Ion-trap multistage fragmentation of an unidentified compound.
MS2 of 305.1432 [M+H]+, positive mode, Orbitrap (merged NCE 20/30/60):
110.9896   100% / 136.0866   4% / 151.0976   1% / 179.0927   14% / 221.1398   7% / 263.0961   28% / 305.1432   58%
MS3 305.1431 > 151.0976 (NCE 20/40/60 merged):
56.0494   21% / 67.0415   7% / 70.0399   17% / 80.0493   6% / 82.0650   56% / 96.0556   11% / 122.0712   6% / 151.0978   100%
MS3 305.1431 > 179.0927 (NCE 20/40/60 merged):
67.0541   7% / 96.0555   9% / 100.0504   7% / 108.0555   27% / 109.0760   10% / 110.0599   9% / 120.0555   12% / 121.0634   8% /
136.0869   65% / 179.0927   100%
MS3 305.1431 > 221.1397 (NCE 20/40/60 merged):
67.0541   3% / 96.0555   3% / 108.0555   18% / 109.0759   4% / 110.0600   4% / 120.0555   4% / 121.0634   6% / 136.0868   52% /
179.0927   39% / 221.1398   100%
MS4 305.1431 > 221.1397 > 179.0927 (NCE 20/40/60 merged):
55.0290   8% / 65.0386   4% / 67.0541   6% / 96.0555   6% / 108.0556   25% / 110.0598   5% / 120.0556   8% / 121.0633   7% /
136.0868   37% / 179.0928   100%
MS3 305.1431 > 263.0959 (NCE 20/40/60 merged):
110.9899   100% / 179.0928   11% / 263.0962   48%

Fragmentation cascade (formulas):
C15H21N4OS+ -(C8H10OS)-> C7H11N4+
C15H21N4OS+ -(C7H10S)-> C8H11N4O+
C15H21N4OS+ -(C4H4S)-> C11H17N4O+ -(C3H6)-> C8H11N4O+
C15H21N4OS+ -(C3H6)-> C12H15N4OS+
Question: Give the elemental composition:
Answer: C15H20N4OS
Question: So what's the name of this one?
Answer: 4-[4-(PROPAN-2-YL)-4H-1,2,4-TRIAZOL-3-YL]-1-(THIOPHENE-2-CARBONYL)PIPERIDINE
Question: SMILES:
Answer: CC(C)n1cnnc1C1CCN(C(=O)c2cccs2)CC1
